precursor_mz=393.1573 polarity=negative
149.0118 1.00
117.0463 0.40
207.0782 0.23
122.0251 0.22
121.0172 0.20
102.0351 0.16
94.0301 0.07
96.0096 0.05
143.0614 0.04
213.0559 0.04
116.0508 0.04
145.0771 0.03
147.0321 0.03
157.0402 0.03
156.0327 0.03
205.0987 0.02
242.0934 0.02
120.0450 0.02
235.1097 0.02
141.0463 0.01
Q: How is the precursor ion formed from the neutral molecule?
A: [M-H]-
Q: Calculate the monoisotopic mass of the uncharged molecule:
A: 394.1641
Q: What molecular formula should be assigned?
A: C21H22N4O4
Q: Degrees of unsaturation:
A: 13
Q: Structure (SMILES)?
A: CCN(CC(=O)Nc1ccc2c(c1)OCCO2)C(=O)CNc1ccc(C#N)cc1
Q: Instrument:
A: Bruker timsTOF Pro 2
Q: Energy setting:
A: 60 eV
Q: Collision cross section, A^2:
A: 200.7
